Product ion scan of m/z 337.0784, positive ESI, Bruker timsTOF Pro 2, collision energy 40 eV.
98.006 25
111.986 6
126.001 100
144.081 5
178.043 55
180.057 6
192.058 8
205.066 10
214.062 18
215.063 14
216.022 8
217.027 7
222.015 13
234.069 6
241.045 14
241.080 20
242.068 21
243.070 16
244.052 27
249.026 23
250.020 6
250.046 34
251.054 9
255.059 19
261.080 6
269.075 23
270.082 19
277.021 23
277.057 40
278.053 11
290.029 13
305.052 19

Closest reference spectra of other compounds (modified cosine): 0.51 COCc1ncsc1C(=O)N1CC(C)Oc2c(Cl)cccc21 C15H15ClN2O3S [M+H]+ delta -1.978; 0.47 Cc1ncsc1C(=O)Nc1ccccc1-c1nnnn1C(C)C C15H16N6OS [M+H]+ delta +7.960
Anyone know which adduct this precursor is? [M+H]+
Proposed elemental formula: C16H17ClN2O2S
Can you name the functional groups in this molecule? amide, methoxy, benzene ring, thiazole, aryl chloride
Inferred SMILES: O=C(c1scnc1COC)N1CCCc2cc(Cl)cc(C)c21
